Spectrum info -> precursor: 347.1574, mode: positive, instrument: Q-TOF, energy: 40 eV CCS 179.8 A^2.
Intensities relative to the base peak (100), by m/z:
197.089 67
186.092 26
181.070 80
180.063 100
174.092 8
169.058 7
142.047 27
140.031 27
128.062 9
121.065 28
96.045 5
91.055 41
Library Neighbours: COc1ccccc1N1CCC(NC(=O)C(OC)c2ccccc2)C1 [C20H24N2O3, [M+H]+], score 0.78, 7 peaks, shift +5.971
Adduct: [M+H]+
Formula: C19H20F2N2O2
Fragments: 197.089 C10H11F2N2+; 181.070 C10H9F2N+; 180.063 C10H8F2N+; 169.058 C8H7F2N2+; 142.047 C7H6F2N+; 140.031 C7H4F2N+; 121.065 C8H9O+; 91.055 C7H7+
Diagnostic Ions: 91.055 = benzyl/tropylium
Smiles: COC(C(=O)NC1CCN(c2ccc(F)cc2F)C1)c1ccccc1
